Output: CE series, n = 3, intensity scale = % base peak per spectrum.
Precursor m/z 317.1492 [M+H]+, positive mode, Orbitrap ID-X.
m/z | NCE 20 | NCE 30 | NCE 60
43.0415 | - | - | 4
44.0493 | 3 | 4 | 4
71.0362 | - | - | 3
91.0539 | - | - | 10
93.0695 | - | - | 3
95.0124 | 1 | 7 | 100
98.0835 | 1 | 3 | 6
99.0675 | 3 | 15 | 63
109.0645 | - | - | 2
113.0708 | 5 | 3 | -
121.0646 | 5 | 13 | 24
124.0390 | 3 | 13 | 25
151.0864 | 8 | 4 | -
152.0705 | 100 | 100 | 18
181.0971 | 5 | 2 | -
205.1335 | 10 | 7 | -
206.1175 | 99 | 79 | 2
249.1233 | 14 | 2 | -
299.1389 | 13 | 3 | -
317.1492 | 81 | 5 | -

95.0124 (C5H3O2+) becomes the base peak at high energy, while 152.0705 (C8H10NO2+) holds that role at low energy.
FRAGMENTS: 299.1389 C17H19N2O3+; 249.1233 C13H17N2O3+; 206.1175 C12H16NO2+; 152.0705 C8H10NO2+; 124.0390 C6H6NO2+; 121.0646 C8H9O+; 99.0675 C5H9NO+; 95.0124 C5H3O2+
FORMULA: C17H20N2O4
NAME: N-(3-{[2-(2-methylphenoxy)acetyl]amino}propyl)-2-furamide
SMILES: Cc1ccccc1OCC(=O)NCCCNC(=O)c1ccco1
